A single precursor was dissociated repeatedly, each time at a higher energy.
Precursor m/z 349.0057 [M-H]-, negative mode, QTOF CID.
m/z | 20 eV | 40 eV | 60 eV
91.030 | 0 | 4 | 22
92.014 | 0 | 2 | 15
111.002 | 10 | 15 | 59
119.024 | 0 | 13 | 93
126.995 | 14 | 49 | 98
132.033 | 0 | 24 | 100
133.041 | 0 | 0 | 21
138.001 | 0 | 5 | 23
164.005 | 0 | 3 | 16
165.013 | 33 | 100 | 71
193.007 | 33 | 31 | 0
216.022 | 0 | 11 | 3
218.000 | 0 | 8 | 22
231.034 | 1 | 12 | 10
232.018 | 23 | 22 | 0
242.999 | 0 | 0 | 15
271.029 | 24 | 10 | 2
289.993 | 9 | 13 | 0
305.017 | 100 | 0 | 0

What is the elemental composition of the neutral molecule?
C15H11ClN2O4S
Translate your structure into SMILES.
O=C(NCc1nc(C(=O)O)cs1)C1=Cc2cc(Cl)ccc2OC1
What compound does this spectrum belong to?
2-{[(6-chloro-2H-chromen-3-yl)formamido]methyl}-1,3-thiazole-4-carboxylic acid
